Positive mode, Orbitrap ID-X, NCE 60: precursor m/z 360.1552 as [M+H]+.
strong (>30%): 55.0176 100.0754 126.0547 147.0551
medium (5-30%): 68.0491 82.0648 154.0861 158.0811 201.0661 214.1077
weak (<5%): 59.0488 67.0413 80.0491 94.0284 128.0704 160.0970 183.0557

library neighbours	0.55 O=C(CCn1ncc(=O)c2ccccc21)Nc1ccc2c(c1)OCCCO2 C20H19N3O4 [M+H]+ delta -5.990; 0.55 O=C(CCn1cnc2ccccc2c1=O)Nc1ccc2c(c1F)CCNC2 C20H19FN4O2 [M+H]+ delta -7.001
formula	C18H21N3O5
smiles	O=C(CCn1cnc2ccccc2c1=O)N1CC(OC)CC1C(=O)OC
